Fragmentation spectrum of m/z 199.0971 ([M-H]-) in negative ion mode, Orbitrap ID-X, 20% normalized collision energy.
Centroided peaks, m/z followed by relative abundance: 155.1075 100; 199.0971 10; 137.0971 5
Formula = C10H16O4
Precursor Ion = C10H15O4-
Neutral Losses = CO2 (carbon dioxide) to 155.1075
Rdbe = 3
Class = Lipids and lipid-like molecules > Fatty Acyls > Fatty acids and conjugates
Smiles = CC(CC=CCC(C)C(=O)O)C(=O)O
Name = (E)-2,7-dimethyloct-4-enedioic acid
